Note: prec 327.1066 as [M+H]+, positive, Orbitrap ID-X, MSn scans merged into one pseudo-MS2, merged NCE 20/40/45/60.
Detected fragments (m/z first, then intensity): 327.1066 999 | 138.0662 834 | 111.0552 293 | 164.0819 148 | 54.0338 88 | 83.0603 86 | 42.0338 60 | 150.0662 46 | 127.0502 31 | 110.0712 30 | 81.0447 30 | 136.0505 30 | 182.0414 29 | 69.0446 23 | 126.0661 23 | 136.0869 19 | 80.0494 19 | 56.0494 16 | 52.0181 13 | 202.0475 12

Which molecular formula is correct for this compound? C14H13F3N4O2
What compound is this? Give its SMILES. Cn1ccnc(N2CC(Oc3ccnc(C(F)(F)F)c3)C2)c1=O
